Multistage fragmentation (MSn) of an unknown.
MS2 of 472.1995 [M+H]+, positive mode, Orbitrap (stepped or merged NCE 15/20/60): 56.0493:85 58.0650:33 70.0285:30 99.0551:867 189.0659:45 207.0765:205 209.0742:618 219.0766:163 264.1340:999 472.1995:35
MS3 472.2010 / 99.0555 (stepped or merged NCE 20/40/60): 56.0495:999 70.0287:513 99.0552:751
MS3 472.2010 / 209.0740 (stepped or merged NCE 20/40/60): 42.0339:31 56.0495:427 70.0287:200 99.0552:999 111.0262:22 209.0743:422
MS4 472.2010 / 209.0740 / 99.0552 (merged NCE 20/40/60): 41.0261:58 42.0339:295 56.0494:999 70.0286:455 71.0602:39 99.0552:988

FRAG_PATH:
C23H30N5O4S+, minus C19H23N3O3S gives C4H7N2O+
C23H30N5O4S+, minus C13H17N3O3 gives C10H13N2OS+, minus C6H6S gives C4H7N2O+
Q: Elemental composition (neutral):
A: C23H29N5O4S
Q: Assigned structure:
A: CCN(Cc1nc2cc(OC)c(OC)cc2c(=O)[nH]1)C(=O)NCCN1CCc2sccc2C1
